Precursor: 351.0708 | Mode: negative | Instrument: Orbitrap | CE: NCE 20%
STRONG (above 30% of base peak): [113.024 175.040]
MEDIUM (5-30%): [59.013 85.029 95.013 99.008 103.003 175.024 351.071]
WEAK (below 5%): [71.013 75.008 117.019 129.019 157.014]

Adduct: [M-H]-
Formula: C16H16O9
Smiles: Cc1cc(=O)oc2cc(OC3OC(C(=O)O)C(O)C(O)C3O)ccc12
Name: 4-Methylumbelliferyl-beta-D-glucuronide
